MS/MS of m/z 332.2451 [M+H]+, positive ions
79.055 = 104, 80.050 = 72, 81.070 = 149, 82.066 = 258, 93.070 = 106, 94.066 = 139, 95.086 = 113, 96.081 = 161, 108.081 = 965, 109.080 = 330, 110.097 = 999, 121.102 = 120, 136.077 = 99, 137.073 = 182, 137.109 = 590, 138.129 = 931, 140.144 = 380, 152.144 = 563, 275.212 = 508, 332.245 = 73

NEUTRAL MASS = 331.2372
FORMULA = C18H29N5O
RDBE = 7
SMILES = O=C(Cn1cc(C2CCNCC2)nn1)N1CCCC2CCCCC21
INSTRUMENT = Bruker timsTOF Pro 2
COLLISION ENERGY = 40 eV
CCS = 192.5
